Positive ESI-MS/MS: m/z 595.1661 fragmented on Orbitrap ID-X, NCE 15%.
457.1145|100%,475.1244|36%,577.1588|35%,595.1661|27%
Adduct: [M+H]+
Formula: C27H30O15
Neutral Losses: H2O (water) to 577.1588
Class: Flavonoid glycosides
Np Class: Shikimates and Phenylpropanoids > Flavonoids
Smiles: O=c1cc(-c2ccc(O)cc2)oc2c(C3OC(CO)C(O)C(O)C3O)c(O)c(C3OC(CO)C(O)C(O)C3O)c(O)c12
Name: Vicenin 2
Reported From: Passiflora incarnata, Citrus reticulata, Citrus deliciosa, among others
